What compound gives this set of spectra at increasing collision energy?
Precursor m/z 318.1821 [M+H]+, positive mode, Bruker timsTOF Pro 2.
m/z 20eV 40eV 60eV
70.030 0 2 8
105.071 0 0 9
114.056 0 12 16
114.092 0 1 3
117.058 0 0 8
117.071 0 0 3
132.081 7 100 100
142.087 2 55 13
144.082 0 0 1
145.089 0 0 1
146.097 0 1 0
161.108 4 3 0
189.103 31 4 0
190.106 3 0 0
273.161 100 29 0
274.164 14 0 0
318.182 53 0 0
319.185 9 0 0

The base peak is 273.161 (C16H21N2O2+) when the collision energy is low and 132.081 (C9H10N+) when it is high.
Peak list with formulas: 273.161 C16H21N2O2+; 189.103 C11H13N2O+; 142.087 C7H12NO2+; 132.081 C9H10N+; 114.056 C5H8NO2+. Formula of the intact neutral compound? C17H23N3O3. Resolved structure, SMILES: NC(=O)C1c2ccccc2CCN1CCC(=O)N1CCOCC1.
